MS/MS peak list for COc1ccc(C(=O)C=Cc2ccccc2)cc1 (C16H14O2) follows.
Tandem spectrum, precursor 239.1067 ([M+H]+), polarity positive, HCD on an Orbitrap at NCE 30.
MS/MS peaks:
peak_mz = 103.0540; RelativeIntensity = 156; id = C8H7+
peak_mz = 131.0490; RelativeIntensity = 999; id = C9H7O+
peak_mz = 133.0647; RelativeIntensity = 20; id = C9H9O+
peak_mz = 135.0439; RelativeIntensity = 328; id = C8H7O2+
peak_mz = 161.0597; RelativeIntensity = 83; id = C10H9O2+
peak_mz = 221.0965; RelativeIntensity = 37; id = C16H13O+
peak_mz = 239.1071; RelativeIntensity = 217; id = C16H15O2+
